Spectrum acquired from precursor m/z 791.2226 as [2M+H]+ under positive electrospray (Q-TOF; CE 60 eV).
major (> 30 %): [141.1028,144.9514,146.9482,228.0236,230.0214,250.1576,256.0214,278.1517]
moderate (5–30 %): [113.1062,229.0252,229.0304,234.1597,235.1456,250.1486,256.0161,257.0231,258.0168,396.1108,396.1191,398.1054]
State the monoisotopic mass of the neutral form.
395.1070
So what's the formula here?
C18H22ClN3O3S
Assign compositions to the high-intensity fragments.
234.1597 C13H20N3O+, 228.0236 C10H11ClNOS+, 144.9514 C5H2ClOS+, 141.1028 C7H13N2O+, 113.1062 C6H13N2+
Unsaturation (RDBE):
9
SMILES:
O=C(c1ccc(Cl)s1)N1CCC(C(=O)N2CCN(C3CC3)C(=O)C2)CC1
